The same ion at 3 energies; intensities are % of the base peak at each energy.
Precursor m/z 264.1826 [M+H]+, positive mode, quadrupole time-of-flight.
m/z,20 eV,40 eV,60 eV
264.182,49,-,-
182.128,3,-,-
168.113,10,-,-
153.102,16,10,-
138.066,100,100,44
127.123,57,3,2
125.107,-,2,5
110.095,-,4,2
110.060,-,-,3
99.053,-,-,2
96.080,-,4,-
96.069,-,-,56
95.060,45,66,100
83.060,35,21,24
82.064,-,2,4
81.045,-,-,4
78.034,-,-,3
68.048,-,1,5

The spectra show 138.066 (C6H8N3O+) as the strongest signal at low energy, with 95.060 (C5H7N2+) taking its place at high energy.
Question: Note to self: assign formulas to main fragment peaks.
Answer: 153.102 C8H13N2O+; 138.066 C6H8N3O+; 127.123 C7H15N2+; 96.069 C5H8N2+; 95.060 C5H7N2+; 83.060 C4H7N2+
Question: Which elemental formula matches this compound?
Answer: C13H21N5O
Question: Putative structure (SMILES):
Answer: CN1CC2CCN(C(=O)NCc3cncn3C)C2C1
